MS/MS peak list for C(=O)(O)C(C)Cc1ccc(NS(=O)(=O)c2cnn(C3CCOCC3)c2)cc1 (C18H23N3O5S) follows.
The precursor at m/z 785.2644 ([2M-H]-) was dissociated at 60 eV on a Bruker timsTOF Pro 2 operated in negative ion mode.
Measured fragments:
[151.088,2.0]; [215.050,14.7]; [392.129,100.0]
CCS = 255.2
